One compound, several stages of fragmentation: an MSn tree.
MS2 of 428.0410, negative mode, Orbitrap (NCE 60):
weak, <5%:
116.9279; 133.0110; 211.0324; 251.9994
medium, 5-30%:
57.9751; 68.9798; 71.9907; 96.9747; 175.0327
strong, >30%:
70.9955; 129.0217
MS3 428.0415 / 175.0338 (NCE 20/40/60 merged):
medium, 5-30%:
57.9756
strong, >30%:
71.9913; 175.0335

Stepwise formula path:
C19H15ClN5OS2-, minus C10H8ClN3OS gives C9H7N2S-
Question: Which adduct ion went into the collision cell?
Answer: [M-H]-
Question: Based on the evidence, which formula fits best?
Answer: C19H16ClN5OS2
Question: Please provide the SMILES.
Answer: Clc1c(C)nn(-c2nc(CC(=O)Nc3nc(-c4ccccc4)cs3)cs2)c1C
